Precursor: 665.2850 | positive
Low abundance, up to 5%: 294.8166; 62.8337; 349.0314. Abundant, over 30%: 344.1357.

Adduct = [2M+Na]+
Formula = C19H19N3O2
Instrument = Bruker timsTOF Pro 2
Collision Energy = 60 eV
Ccs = 255.2
